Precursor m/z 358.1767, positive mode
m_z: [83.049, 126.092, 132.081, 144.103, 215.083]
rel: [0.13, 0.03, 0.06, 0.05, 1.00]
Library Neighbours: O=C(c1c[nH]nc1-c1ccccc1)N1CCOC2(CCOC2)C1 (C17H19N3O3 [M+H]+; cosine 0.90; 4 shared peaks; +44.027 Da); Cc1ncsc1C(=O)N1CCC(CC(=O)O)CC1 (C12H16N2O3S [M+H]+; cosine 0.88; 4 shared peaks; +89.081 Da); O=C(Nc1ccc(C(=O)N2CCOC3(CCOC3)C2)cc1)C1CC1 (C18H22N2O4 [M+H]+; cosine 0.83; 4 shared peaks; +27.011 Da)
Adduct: [M+H]+
Formula: C19H23N3O4
Groups: amide; benzene ring; morpholine; pyrazole
Smiles: CCc1ccccc1-n1cc(O)c(C(=O)N2CCOC3(CCOC3)C2)n1
Name: 3-{2,6-dioxa-9-azaspiro[4.5]decane-9-carbonyl}-1-(2-ethylphenyl)-1H-pyrazol-4-ol
Instrument: Bruker timsTOF Pro 2
Collision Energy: 40 eV
Ccs: 178.4
